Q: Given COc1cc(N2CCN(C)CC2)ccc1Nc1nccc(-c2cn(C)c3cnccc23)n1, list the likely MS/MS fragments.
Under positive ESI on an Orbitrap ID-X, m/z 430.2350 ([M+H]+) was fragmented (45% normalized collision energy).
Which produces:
345.147 999 C19H17N6O+
339.136 925 C20H15N6+
430.237 889 C24H28N7O+
70.065 507 C4H8N+
341.152 506 C20H17N6+
58.065 412 C3H8N+
373.179 363 C21H21N6O+
72.081 296 C4H10N+
